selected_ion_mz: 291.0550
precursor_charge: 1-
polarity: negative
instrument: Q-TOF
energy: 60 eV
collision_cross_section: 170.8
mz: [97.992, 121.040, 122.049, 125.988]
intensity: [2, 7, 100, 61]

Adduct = [M-H]-
Neutral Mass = 292.0615
Candidate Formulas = C6H15Cl2FN6O2 (+1.8 ppm), C14H13ClN2O3 (+2.8 ppm), C11H20Cl2F2S (-2.8 ppm), C7H9F5N4O3 (+9.6 ppm); 60 CHNOPSFCl formulas within 10 ppm
Formula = C14H13ClN2O3
Smiles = COc1ccc(NC(=O)c2ccc(O)c(Cl)c2)c(C)n1
